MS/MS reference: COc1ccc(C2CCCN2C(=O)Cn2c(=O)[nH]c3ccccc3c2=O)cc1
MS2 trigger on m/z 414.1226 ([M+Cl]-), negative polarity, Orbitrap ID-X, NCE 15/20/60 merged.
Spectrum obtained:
strong (>30%): 157.040 [C9H5N2O-] 378.146 [C21H20N3O4-]
medium (5-30%): 161.035 [C8H5N2O2-] 201.030 [C10H5N2O3-]
weak (<5%): 174.043 206.033
